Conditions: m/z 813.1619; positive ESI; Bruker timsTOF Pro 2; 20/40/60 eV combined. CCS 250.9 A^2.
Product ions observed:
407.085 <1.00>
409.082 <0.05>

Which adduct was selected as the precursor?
[2M+H]+
So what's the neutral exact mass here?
406.0769
Candidate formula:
C17H18N4O4S2
